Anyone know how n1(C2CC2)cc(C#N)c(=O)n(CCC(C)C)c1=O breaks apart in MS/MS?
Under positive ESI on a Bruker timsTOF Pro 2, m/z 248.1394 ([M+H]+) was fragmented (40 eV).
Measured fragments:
* mz:68.014 | ab:0.11
* mz:68.050 | ab:0.32
* mz:80.012 | ab:0.07
* mz:80.048 | ab:0.10
* mz:95.024 | ab:0.22
* mz:105.044 | ab:0.08
* mz:107.025 | ab:0.19
* mz:108.046 | ab:0.32
* mz:135.055 | ab:1.00
* mz:138.031 | ab:0.50
* mz:178.061 | ab:0.33
* mz:178.066 | ab:0.05
CCS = 160.3
